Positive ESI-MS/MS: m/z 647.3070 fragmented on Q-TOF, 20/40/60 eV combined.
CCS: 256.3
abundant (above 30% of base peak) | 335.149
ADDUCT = [2M+Na]+
FORMULA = C17H20N4O2
FRAGMENTS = 335.149 C17H20N4NaO2+
